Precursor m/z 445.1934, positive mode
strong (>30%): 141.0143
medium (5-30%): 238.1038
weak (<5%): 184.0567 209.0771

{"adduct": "[M+H]+", "neutral_mass": "444.1861", "candidate_formulas": "C24H26F2N2O4 (+0.1 ppm), C22H28F4N2OS (+0.6 ppm), C12H26F6N8OS (+1.5 ppm), C19H36Cl2FN2O2P (-3.2 ppm), C20H28N8S2 (-3.9 ppm); 98 CHNOPSFCl formulas within 5 ppm", "formula": "C24H26F2N2O4", "fragments": "238.1038 C13H14F2NO+; 184.0567 C9H8F2NO+; 141.0143 C7H3F2O+", "smiles": "O=C(c1ccc(OCC2CCCN(C(=O)c3ccc(F)c(F)c3)C2)cc1)N1CCOCC1", "instrument": "Orbitrap ID-X", "collision_energy": "NCE 60"}
